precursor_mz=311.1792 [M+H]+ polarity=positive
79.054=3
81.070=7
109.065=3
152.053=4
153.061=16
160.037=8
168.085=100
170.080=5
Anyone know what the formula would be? C16H26N2O2S
Note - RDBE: 5
Connectivity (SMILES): CC(NC(=O)CC(C)(O)C1CC1)c1nc(C(C)(C)C)cs1
Instrument: Bruker timsTOF Pro 2
Which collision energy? 40 eV
Collision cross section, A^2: 175.2
